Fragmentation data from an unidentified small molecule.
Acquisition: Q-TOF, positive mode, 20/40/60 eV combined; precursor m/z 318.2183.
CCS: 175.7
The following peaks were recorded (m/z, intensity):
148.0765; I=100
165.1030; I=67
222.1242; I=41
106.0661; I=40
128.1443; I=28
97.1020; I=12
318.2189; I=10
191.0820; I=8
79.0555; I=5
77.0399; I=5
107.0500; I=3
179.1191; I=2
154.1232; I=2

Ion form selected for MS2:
[M+H]+
Product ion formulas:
222.1242 C11H16N3O2+; 165.1030 C9H13N2O+; 148.0765 C9H10NO+
Neutral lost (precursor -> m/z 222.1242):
C7H12
Which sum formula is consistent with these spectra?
C18H27N3O2
Translate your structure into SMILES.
CC(=O)Nc1cccc(CNC(=O)N(C)C2CCCCCC2)c1
